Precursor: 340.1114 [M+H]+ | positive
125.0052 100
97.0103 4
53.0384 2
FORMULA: C18H17N3O2S
FRAGMENTS: 125.0052 C6H5OS+; 97.0103 C5H5S+
SMILES: Cc1ccsc1C(=O)N1CCC(c2nc(-c3ccccc3)no2)C1
NAME: 5-[1-(3-METHYLTHIOPHENE-2-CARBONYL)PYRROLIDIN-3-YL]-3-PHENYL-1,2,4-OXADIAZOLE
INSTRUMENT: Orbitrap ID-X
COLLISION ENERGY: NCE 60%
